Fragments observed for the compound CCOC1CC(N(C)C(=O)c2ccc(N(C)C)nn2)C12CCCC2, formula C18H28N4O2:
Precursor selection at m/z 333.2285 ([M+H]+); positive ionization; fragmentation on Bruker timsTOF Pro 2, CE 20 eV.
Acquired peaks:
79.054 30 C6H7+
107.086 38 C8H11+
125.096 13 C8H13O+
150.067 27 C7H8N3O+
153.128 28 C10H17O+
181.109 100 C8H13N4O+
287.187 9 C16H23N4O+
333.229 84 C18H29N4O2+
